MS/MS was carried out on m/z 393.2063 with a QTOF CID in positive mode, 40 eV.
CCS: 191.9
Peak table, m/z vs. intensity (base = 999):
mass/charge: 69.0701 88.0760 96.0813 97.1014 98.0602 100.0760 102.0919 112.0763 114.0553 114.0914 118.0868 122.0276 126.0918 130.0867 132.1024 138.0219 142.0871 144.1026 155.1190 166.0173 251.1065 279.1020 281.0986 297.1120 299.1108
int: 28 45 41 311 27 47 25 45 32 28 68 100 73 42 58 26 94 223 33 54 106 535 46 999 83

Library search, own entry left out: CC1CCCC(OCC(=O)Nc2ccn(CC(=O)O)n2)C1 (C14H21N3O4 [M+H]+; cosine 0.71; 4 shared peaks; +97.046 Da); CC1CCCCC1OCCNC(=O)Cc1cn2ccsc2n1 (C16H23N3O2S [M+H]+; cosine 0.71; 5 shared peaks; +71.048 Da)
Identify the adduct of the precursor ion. [M+H]+
What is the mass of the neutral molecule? 392.1981
Elemental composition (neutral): C17H32N2O6S
In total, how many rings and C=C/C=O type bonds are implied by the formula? 3
Which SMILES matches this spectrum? CC1CCCCC1OCCN1CCOC(CN(CC(=O)O)S(C)(=O)=O)C1
